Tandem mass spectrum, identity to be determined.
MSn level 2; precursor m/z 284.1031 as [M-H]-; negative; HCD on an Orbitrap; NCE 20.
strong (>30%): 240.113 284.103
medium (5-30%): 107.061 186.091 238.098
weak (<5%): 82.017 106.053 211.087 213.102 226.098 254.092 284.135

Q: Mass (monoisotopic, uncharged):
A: 285.1113
Q: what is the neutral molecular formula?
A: C15H15N3O3
Q: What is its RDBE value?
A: 10
Q: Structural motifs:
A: carboxylic acid, amide, benzene ring
Q: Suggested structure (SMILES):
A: O=C(O)CCN(Cc1ccccc1)C(=O)c1ccnnc1
